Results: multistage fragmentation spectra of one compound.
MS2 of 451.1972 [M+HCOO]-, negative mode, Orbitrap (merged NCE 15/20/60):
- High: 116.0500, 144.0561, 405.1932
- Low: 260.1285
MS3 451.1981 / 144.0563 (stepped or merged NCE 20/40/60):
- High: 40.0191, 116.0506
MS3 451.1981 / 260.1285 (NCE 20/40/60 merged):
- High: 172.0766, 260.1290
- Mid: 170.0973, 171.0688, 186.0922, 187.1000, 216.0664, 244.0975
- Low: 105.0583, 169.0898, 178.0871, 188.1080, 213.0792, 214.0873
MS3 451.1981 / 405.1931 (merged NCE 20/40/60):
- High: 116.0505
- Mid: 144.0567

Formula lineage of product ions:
C24H27N4O5-, minus C16H21NO5 gives C8H6N3-
C24H27N4O5-, minus C9H9N3O2 gives C15H18NO3-
C24H27N4O5-, minus CH2O2 gives C23H25N4O3-
{"formula": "C23H26N4O3", "smiles": "CCOC(=O)C1=C(C)NC2=C(C(=O)CC(C)(C)C2)C1c1cn(-c2ccccc2)nn1"}
